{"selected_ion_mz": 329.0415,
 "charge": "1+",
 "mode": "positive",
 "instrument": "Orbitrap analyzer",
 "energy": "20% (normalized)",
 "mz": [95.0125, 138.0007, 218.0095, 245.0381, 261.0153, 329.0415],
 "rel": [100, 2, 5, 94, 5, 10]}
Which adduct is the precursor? [M+H]+
Formula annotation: C16H12N2O2S2
Can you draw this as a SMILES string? O=C(c1ccco1)N1N=C(c2cccs2)CC1c1cccs1
